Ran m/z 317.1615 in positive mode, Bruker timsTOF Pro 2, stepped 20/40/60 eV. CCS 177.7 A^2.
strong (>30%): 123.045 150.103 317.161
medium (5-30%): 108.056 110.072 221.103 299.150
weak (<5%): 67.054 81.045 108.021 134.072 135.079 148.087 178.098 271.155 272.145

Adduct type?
[M+H]+
Neutral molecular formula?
C16H20N4O3
Inferred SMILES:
CCc1ccc(C(=O)NC2CCCN(c3ccn(C)n3)C2=O)o1
Structure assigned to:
5-ethyl-N-[1-(1-methyl-1H-pyrazol-3-yl)-2-oxopiperidin-3-yl]furan-2-carboxamide
